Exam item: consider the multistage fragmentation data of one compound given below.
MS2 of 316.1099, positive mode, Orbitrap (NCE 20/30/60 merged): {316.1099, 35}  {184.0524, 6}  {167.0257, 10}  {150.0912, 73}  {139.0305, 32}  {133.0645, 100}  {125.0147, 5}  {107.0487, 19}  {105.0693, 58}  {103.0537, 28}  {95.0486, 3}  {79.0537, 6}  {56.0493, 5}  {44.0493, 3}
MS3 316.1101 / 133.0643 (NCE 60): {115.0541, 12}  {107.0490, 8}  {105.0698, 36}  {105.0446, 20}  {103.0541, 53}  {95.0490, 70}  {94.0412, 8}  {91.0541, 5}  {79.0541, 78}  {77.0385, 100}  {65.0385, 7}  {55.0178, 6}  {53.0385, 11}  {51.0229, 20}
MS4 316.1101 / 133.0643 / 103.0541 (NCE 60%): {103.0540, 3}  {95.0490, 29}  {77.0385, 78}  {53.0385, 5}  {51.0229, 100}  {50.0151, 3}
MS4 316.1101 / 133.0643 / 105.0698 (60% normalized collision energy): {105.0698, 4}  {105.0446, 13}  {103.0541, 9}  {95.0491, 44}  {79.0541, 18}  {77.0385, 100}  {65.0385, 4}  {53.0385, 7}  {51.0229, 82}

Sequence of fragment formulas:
C18H19ClNO2+, minus C9H10ClNO gives C9H9O+, minus CH2O gives C8H7+
C18H19ClNO2+, minus C9H10ClNO gives C9H9O+, minus CO gives C8H9+
- In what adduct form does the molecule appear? [M+H]+
- Top-ranked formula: C18H18ClNO2
- Assigned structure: O=C(CCc1cccc(Cl)c1)NCC1COc2ccccc21
